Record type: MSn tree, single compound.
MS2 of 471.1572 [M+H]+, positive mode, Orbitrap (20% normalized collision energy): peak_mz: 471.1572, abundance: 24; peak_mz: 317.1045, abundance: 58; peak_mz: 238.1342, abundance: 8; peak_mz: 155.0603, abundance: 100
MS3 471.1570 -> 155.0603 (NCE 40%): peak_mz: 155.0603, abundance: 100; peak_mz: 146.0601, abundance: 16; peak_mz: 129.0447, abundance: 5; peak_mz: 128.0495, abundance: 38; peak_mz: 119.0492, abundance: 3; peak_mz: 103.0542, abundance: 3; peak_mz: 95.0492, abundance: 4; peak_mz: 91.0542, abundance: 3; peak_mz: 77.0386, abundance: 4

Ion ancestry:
C23H22F3N6S+ -(C13H15F3N4S)-> C10H7N2+
- Neutral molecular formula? C23H21F3N6S
- Structure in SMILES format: N#Cc1cc2cc(CN3CCC(Nc4ncnc5sc(CC(F)(F)F)cc45)CC3)ccc2[nH]1
